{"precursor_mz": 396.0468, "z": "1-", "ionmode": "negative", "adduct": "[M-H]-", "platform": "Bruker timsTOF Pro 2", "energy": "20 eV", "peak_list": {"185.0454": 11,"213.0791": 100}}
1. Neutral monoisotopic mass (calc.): 397.0538
2. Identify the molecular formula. C18H16BrN5O
3. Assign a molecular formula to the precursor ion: C18H15BrN5O-
4. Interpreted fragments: 213.0791 C11H9N4O-; 185.0454 C9H5N4O-
5. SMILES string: c1ccc2c(c1)c(=O)n(CC)c1nnc(CNc3ccccc3Br)n21
